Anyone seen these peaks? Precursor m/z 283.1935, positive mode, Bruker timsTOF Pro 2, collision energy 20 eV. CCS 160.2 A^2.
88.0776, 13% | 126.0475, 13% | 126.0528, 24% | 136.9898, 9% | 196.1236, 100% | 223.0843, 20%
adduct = [M+H]+
formula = C14H23FN4O
fragments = 196.1236 C10H15FN3+; 126.0475 C5H5FN3+; 88.0776 C4H10NO+
neutral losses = C4H9NO (morpholine) to 196.1236
smiles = CCC(CC)(CNc1ncc(F)cn1)N1CCOCC1
